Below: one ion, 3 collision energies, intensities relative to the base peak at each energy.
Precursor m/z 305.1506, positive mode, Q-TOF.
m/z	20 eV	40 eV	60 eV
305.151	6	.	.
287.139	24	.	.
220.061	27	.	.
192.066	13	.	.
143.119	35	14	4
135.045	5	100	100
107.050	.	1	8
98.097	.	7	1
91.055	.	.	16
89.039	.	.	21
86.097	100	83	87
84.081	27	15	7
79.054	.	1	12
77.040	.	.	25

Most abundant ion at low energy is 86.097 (C5H12N+); at high energy it is 135.045 (C8H7O2+).
{"adduct": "[M+H]+", "fragments": "287.139 C16H19N2O3+; 220.061 C11H10NO4+; 192.066 C10H10NO3+; 143.119 C7H15N2O+; 135.045 C8H7O2+; 91.055 C7H7+; 89.039 C7H5+; 86.097 C5H12N+", "formula": "C16H20N2O4", "smiles": "O=C(Cc1cccc(C(=O)O)c1)NCC(=O)N1CCCCC1"}
